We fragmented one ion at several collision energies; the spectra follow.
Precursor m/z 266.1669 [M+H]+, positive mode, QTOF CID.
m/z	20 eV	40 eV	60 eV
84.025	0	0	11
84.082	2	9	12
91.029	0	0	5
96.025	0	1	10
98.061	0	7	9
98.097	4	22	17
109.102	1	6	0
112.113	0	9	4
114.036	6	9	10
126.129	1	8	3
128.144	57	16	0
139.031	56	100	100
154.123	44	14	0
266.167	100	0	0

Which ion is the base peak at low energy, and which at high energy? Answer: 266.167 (C14H21FN3O+) and 139.031 (C6H4FN2O+), respectively.
Key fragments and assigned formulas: 154.123 C9H16NO+, 139.031 C6H4FN2O+, 128.144 C8H18N+, 98.097 C6H12N+, 84.082 C5H10N+. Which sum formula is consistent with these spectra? C14H20FN3O. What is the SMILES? CCC1CCCN(C(=O)Nc2ccncc2F)CC1.
